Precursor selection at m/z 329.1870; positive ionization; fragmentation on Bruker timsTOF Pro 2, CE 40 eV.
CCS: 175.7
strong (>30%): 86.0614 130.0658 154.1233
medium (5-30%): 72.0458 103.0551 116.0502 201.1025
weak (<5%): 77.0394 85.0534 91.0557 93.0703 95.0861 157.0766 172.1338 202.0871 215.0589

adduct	[M+H]+
neutral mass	328.1787
formula	C19H24N2O3
smiles	N#Cc1ccc(CCC(=O)N2CCOCC2C2CCCC2O)cc1
